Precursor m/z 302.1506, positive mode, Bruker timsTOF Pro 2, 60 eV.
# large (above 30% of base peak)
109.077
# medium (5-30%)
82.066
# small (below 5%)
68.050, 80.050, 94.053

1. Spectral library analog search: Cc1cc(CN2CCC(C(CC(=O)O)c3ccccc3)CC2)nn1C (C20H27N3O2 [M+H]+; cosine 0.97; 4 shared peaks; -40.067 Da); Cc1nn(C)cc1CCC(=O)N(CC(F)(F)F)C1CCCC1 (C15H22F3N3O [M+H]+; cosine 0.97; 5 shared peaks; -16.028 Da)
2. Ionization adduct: [M+H]+
3. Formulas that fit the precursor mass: C9H25ClN5O2P (-0.4 ppm), C10H25Cl2N5O (-1.0 ppm), C16H19N3O3 (+2.3 ppm); 30 CHNOPSFCl formulas within 10 ppm
4. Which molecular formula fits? C16H19N3O3
5. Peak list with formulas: 109.077 C6H9N2+
6. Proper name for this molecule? 4-[(1,5-dimethyl-1H-pyrazol-3-yl)methyl]-2,3,4,5-tetrahydro-1,4-benzoxazepine-5-carboxylic acid
7. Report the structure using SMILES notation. Cc1cc(CN2CCOc3ccccc3C2C(=O)O)nn1C
